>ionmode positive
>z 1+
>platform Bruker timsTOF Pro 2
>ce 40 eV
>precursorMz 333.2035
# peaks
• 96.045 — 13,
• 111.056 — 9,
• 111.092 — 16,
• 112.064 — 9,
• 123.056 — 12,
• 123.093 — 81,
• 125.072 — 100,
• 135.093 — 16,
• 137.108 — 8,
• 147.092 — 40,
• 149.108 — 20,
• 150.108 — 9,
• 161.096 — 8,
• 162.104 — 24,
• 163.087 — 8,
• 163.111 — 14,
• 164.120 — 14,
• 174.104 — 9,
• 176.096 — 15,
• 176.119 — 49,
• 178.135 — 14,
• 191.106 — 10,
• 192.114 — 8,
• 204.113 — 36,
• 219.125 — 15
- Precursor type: [M+H]+
- Candidate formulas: C16H24N6O2 (+0.5 ppm), C16H32N2OS2 (+1.9 ppm), C15H29ClN4O2 (-5.1 ppm); 25 CHNOPSFCl formulas within 10 ppm
- Neutral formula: C16H24N6O2
- Product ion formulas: 176.119 C10H14N3+; 125.072 C6H9N2O+; 123.093 C7H11N2+
- Tentative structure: n1oc(CNC2CC(=O)N(C)C2c2c(C)nn(C)c2C)nc1CC
